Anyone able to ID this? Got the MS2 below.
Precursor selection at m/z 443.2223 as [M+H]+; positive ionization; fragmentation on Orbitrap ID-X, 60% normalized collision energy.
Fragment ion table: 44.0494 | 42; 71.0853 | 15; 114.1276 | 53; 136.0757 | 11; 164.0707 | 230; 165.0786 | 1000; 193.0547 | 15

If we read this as [M+H]+, the neutral should be 443.2223 - 1.0073 = 442.2150 Da.
Neutral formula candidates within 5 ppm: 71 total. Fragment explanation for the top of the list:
C22H30N6O2S -0.2 ppm, 100%
C23H36Cl2N2O2 -0.8 ppm, 100%
C17H31ClN10S +1.8 ppm, 100%
C19H28F2N6O4 +2.3 ppm, 100%
C16H36Cl2N8S -2.4 ppm, 100%
Fragment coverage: C22H30N6O2S equals C23H36Cl2N2O2. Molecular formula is C22H30N6O2S (-0.2 ppm, RDBE 11).
The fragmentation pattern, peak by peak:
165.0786 C9H11NO2+, loss of C13H20N5S
164.0707 C9H10NO2+, loss of C13H21N5S
114.1276 C7H16N+, loss of C15H15N5O2S
44.0494 C2H6N+, loss of C20H25N5O2S
Substructure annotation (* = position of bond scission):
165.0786 *c1cc2c(cc1N(C)C)OCO2
164.0707 *c1cc2c(cc1N(C)C)OCO2
114.1276 *CCNCC(C)(C)C
The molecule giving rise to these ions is CN(C)c1cc2c(cc1Sc1nc3c(N)nccc3n1CCNCC(C)(C)C)OCO2 (C22H30N6O2S).
